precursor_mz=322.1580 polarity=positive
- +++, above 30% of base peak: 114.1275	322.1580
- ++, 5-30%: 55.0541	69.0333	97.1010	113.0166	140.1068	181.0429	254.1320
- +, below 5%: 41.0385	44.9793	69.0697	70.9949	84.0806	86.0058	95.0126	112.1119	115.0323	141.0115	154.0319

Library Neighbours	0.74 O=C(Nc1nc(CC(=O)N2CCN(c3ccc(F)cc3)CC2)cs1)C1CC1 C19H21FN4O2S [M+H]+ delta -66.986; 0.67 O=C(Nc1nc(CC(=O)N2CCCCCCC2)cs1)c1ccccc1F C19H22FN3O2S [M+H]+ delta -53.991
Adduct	[M+H]+
Neutral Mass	321.1511
Candidate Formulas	C16H23N3O2S (-1.2 ppm), C10H22F3N3O5 (-1.3 ppm), C11H23F4N3OS (+2.9 ppm); 16 CHNOPSFCl formulas within 5 ppm
Formula	C16H23N3O2S
Fragments	254.1320 C12H20N3OS+; 114.1275 C7H16N+; 69.0333 C4H5O+
Groups	amide; piperidine; thiazole
Smiles	CCC1CCCCN1C(=O)Cc1csc(NC(=O)C2CC2)n1
Instrument	Orbitrap ID-X, MSn scans merged into one pseudo-MS2
Collision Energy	merged NCE 20/40/45/60
